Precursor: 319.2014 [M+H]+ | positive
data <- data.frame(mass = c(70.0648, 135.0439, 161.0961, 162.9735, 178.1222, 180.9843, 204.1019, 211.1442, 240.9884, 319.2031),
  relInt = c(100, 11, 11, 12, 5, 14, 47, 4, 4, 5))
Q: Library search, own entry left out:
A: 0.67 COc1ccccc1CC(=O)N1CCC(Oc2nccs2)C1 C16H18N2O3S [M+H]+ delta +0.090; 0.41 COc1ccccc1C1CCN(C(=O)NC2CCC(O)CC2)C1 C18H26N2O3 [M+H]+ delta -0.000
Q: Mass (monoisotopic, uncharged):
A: 318.1943
Q: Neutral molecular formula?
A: C18H26N2O3
Q: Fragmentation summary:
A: 204.1019 C12H14NO2+, 161.0961 C11H13O+, 70.0648 C4H8N+
Q: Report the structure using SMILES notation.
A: COc1ccc(C2CCCN2C(=O)NCC2CCOCC2)cc1
Q: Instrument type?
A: Orbitrap ID-X
Q: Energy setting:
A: NCE 20%
